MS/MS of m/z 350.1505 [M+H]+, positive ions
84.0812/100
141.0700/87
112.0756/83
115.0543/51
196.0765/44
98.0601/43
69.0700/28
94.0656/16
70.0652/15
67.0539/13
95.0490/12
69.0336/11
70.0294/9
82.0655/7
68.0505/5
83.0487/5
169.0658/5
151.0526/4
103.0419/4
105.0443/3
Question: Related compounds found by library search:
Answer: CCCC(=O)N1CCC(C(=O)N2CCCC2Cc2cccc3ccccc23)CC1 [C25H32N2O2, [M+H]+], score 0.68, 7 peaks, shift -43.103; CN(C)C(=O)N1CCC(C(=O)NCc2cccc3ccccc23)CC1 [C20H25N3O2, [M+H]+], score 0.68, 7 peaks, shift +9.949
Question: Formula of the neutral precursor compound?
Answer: C20H19N3O3
Question: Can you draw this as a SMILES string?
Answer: CC1(c2nc(-c3cccc(Oc4ccccc4)c3)no2)CCC(=O)NC1
Question: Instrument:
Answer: Bruker timsTOF Pro 2
Question: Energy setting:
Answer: 60 eV
Question: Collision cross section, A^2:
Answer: 179.8
